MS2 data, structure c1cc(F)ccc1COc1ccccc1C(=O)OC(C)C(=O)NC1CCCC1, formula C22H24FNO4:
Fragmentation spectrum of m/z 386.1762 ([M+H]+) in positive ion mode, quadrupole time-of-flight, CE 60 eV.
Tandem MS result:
109.0458 (1000) [C7H6F+]
83.0303 (66)
121.0288 (28) [C7H5O2+]
